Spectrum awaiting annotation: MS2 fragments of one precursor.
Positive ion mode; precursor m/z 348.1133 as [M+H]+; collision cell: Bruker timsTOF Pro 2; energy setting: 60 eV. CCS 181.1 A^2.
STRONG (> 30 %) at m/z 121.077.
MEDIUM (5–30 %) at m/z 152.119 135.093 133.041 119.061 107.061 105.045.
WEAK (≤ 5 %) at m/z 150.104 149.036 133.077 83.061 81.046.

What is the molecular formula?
C15H17N5O3S
Any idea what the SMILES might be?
O=c1[nH]c2ccc(S(=O)(=O)NCC3CCn4ccnc4C3)cc2[nH]1
